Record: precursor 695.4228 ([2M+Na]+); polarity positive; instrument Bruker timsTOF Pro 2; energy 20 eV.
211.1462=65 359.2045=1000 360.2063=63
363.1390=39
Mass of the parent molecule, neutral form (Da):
336.2161
State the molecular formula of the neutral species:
C17H28N4O3
Identify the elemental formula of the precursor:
C34H56N8NaO6+
Enter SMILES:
CCCCc1nc(CN2CCC(C(O)C(=O)NC3CC3)CC2)no1
